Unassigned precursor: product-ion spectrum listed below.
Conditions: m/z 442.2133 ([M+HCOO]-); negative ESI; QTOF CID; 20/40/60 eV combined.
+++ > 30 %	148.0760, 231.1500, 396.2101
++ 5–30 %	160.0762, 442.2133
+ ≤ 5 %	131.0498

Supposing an [M+HCOO]- ion, M works out to 442.2133 - 44.9982 = 397.2151 Da.
Candidates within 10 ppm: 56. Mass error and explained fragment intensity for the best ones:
C16H25F2N9O +0.2 ppm, 100%
C26H27N3O -0.8 ppm, 100%
C21H27F4N3 +2.5 ppm, 100%
C19H24FN9 +3.1 ppm, 100%
C23H28FN3O2 -3.7 ppm, 100%
Explained-intensity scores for C23H28FN3O2 and C26H27N3O are indistinguishable; the molecular formula is C23H28FN3O2 (-3.7 ppm, RDBE 11).
Candidate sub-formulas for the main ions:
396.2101 C23H27FN3O2-, loss of formic acid from the adduct (CH2O2)
231.1500 C14H19N2O-, loss of C10H10FNO3
160.0762 C10H10NO-, loss of C14H19FN2O3
148.0760 C9H10NO-, loss of C15H19FN2O3
Conclusion: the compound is O=C(CCc1ccccc1)N1CCCN(C(=O)NCCc2ccc(F)cc2)CC1, formula C23H28FN3O2.
